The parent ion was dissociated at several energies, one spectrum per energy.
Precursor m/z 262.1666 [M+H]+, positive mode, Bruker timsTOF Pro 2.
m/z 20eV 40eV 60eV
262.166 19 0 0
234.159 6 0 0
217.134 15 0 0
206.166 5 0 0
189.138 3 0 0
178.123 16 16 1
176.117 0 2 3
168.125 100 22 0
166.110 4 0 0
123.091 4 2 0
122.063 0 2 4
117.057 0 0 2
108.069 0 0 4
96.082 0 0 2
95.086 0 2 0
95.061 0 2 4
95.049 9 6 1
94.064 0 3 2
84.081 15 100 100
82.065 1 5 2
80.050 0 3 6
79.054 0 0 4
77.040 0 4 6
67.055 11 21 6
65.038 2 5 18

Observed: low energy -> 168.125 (C7H14N5+) base peak; high energy -> 84.081 (C5H10N+) base peak.
Question: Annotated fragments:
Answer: 178.123 C11H16NO+, 168.125 C7H14N5+, 84.081 C5H10N+, 67.055 C5H7+, 65.038 C5H5+
Question: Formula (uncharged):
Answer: C13H19N5O
Question: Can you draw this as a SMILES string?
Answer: O=C(C1CC12CC2)N1CCCCC1Cc1nn[nH]n1
Question: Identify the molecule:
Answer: 1-{spiro[2.2]pentane-1-carbonyl}-2-[(2H-1,2,3,4-tetrazol-5-yl)methyl]piperidine
